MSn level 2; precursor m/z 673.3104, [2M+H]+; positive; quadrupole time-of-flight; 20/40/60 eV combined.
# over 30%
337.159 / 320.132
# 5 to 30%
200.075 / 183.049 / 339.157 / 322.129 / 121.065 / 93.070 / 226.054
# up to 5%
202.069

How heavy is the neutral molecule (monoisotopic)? 336.1508. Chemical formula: C17H24N2O3S. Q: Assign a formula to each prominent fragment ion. 320.132 C17H22NO3S+, 200.075 C9H14NO2S+, 183.049 C9H11O2S+, 121.065 C8H9O+, 93.070 C7H9+. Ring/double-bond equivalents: 7. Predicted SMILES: CS(=O)(=O)c1ccccc1CCNC(=O)C1CC2CC(N)C2C1. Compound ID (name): rac-(1R,5R,6S)-6-amino-N-[2-(2-methanesulfonylphenyl)ethyl]bicyclo[3.2.0]heptane-3-carboxamide.
